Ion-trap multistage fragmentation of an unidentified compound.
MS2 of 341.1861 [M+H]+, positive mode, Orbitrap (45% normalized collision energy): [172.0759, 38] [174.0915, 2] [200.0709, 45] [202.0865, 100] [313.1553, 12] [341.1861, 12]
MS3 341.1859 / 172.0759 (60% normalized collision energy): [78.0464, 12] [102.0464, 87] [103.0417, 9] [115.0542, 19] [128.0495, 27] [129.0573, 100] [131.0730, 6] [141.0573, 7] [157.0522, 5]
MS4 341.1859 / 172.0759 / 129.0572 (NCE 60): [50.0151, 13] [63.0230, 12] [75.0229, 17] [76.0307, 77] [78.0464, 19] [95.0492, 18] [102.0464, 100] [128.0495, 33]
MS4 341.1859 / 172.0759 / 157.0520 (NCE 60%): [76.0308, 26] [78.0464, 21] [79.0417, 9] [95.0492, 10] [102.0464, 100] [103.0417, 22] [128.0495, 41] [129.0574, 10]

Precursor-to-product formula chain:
C20H25N2O3+, minus C9H15NO2 gives C11H10NO+, minus C2H3O gives C9H7N+
C20H25N2O3+, minus C9H15NO2 gives C11H10NO+, minus CH3 gives C10H7NO+
Question: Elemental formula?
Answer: C20H24N2O3
Question: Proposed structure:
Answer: COc1ccc2nc(C)c(C(=O)N3CCOCC4(CCC4)C3)cc2c1
